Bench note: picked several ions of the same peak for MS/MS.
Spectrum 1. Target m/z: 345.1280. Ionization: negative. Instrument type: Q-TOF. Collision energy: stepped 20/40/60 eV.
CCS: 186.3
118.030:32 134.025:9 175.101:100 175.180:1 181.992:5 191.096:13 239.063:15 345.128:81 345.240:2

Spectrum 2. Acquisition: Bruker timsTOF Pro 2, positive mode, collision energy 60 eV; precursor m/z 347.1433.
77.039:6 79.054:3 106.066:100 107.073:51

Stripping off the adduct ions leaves 346.1353 from 345.1280 as [M-H]-, 346.1360 from 347.1433 as [M+H]+.
Elemental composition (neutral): C18H22N2O3S
Which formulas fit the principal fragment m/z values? from the [M+H]+ precursor, 107.073 C7H9N+, 106.066 C7H8N+, 77.039 C6H5+
Propose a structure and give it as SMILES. CN(c1ccccc1)S(=O)(=O)c1ccc(NC(=O)C(C)(C)C)cc1
